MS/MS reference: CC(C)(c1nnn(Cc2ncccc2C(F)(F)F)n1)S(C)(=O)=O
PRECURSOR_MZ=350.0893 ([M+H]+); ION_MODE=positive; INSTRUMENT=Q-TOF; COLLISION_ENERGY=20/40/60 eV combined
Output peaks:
above 30% of base peak: 243.0983, 161.0450, 198.0527, 199.0600, 214.0840. 5-30%: 322.0836, 175.0483, 128.0311 [C6H4F2N+], 144.0811, 270.0967 [C11H11F3N5+], 145.0882, 242.0909, 160.0375 [C7H5F3N+], 185.0449. below 5%: 135.0354, 155.0418, 227.0792, 350.0901 [C12H15F3N5O2S+], 146.0217 [C6H3F3N+], 141.0389.
Collision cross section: 168.0
